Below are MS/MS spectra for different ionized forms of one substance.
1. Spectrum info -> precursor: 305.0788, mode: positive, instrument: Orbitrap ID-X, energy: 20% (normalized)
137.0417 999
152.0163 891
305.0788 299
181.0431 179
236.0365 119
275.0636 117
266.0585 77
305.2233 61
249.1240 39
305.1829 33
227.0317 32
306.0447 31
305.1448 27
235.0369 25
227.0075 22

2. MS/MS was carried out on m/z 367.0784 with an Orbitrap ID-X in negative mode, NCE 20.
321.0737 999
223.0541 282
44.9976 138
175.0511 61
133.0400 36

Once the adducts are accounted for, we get 322.0821 from 305.0788 as [M+H-H2O]+; 322.0802 from 367.0784 as [M+HCOO]-.
Neutral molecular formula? C15H18N2O2S2
Main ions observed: from the [M+HCOO]- precursor, 321.0737 C15H17N2O2S2-; 223.0541 C10H11N2O2S-; 175.0511 C9H7N2O2-; 133.0400 C7H5N2O-
Predicted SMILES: OC(C)(CNC(=O)c1cccnc1SC)Cc1ccsc1
